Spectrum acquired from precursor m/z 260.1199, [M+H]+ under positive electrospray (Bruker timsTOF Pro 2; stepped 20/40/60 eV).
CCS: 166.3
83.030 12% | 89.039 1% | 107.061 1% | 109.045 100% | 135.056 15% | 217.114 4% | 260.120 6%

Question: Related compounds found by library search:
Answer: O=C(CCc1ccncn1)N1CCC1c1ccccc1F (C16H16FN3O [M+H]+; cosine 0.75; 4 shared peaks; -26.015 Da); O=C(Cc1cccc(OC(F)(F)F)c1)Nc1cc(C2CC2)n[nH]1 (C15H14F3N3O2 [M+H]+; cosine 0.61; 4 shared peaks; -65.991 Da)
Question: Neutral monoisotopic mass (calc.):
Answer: 259.1121
Question: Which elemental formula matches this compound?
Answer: C14H14FN3O
Question: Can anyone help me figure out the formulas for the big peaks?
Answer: 135.056 C7H7N2O+; 109.045 C7H6F+
Question: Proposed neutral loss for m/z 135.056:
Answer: C7H8FN
Question: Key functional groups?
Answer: amide, benzene ring, imidazole, aryl fluoride
Question: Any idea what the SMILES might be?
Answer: O=C(NCc1ccc(F)cc1)c1cn(C2CC2)cn1
Question: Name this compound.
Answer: 1-cyclopropyl-N-[(4-fluorophenyl)methyl]-1H-imidazole-4-carboxamide
